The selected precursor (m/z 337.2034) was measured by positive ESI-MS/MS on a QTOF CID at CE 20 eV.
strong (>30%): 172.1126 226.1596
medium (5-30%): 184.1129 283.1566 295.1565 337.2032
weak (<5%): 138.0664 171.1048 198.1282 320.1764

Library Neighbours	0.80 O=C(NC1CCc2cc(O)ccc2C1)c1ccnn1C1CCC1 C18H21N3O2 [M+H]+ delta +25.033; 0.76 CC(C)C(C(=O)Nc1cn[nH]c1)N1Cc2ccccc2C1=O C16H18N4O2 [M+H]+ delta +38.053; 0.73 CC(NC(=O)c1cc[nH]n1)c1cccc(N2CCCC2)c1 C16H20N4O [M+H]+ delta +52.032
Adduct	[M+H]+
Neutral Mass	336.1950
Formula	C20H24N4O
Fragments	295.1565 C17H19N4O+; 283.1566 C16H19N4O+; 172.1126 C12H14N+
Rdbe	11
Groups	amide, benzene ring, indole, pyrazole
Smiles	Cc1ccc2c(CCNC(=O)c3ccnn3C3CCC3)cn(C)c2c1
